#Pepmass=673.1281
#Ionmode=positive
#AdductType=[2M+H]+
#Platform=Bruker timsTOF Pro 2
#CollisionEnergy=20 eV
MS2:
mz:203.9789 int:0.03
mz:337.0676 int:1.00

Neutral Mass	336.0602
Formula	C15H16N2O3S2
Rdbe	9
Smiles	CNS(=O)(=O)c1csc(C(=O)NC2(c3ccccc3)CC2)c1
Name	4-(methylsulfamoyl)-N-(1-phenylcyclopropyl)thiophene-2-carboxamide
